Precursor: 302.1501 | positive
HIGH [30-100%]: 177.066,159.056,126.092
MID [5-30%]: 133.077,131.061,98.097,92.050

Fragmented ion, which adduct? [M+H]+
Candidate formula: C16H19N3O3
Assign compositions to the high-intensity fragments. 177.066 C9H9N2O2+, 159.056 C9H7N2O+, 126.092 C7H12NO+
Canonical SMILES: Cn1cnc2cc(C(=O)OCCN3CCCCC3=O)ccc21
Which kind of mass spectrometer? Bruker timsTOF Pro 2
Which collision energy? 40 eV
Collision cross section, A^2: 173.7
